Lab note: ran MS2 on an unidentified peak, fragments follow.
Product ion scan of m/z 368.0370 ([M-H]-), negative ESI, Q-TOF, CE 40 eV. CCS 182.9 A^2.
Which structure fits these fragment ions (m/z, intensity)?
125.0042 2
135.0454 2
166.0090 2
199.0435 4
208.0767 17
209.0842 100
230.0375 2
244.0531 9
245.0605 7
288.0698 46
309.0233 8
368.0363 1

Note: [M-H]- assumed; M = 368.0370 + 1.0073 = 369.0443 Da.
148 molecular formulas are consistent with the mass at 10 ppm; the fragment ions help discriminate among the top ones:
C14H10ClF2N5O3 +0.7 ppm, 100%
C13H10F2N5O4P +1.2 ppm, 100%
C16H16ClNO5S +1.4 ppm, 100%
Same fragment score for C16H16ClNO5S and C14H10ClF2N5O3; reported formula C16H16ClNO5S (error +1.4 ppm, RDBE 9).
Explained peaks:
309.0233 C14H12ClNO3S-, loss of C2H3O2
288.0698 C15H14NO3S-, loss of CHClO2
199.0435 C9H11O3S-, loss of C7H4ClNO2
Q: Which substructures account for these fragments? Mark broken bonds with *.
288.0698 *c1ccc(NS(=O)(=O)c2cc(C)c(OC)cc2C)cc1*
199.0435 *S(=O)(=O)c1cc(C)c(OC)cc1C
Spectrum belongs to 2-chloro-5-(4-methoxy-2,5-dimethylbenzenesulfonamido)benzoic acid (C16H16ClNO5S); structure given as COc1cc(C)c(S(=O)(=O)Nc2ccc(Cl)c(C(=O)O)c2)cc1C.
